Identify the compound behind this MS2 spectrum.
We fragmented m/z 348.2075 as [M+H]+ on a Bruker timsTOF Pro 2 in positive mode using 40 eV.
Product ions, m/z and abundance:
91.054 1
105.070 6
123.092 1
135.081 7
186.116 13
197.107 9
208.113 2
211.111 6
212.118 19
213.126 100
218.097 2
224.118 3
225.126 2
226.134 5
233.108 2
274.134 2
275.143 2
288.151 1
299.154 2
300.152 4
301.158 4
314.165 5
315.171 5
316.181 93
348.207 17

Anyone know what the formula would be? C22H25N3O. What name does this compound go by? 3-{5H,6H,7H,8H-imidazo[1,2-a]pyridin-2-yl}-N-{[4-(methoxymethyl)phenyl]methyl}aniline. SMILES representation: COCc1ccc(CNc2cccc(-c3cn4c(n3)CCCC4)c2)cc1.
